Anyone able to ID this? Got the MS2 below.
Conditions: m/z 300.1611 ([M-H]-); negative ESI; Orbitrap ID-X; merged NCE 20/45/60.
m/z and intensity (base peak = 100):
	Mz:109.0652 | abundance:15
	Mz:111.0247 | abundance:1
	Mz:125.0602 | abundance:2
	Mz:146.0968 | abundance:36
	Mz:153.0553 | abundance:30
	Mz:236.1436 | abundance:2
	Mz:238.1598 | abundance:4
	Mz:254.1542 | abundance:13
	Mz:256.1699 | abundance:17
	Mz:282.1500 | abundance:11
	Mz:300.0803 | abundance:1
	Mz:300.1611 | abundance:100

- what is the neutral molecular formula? C18H23NO3
- 2D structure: O=C(O)C1CCCCC1C(=O)Nc1cccc2c1CCCC2
